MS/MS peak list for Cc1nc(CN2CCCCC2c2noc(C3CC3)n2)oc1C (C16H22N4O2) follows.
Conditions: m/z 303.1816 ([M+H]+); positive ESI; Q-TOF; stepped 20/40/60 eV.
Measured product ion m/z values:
strong (>30%): 193.1343 [C11H17N2O+] 110.0603 [C6H8NO+] 84.0808 [C5H10N+]
medium (5-30%): 206.1293 [C11H16N3O+] 96.0808 [C6H10N+] 69.0336
weak (<5%): 303.1813 [C16H23N4O2+] 138.1030 [C7H12N3+]
CCS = 173.4
